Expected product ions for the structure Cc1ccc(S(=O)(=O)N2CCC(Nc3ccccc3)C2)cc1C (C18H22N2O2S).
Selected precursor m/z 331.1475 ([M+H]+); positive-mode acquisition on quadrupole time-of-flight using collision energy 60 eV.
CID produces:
MZ        abundance Annotation
77.039    80        C6H5+
79.055    56        C6H7+
91.055    11        C7H7+
93.058    12        C6H7N+
94.065    17        C6H8N+
103.055   49        C8H7+
104.054   15
105.070   100       C8H9+
106.068   24
117.058   9         C8H7N+
118.065   63        C8H8N+
120.081   37        C8H10N+
130.066   35        C9H8N+
132.081   9         C9H10N+
134.084   7         C8H10N2+
161.108   11        C10H13N2+
Collision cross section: 179.1
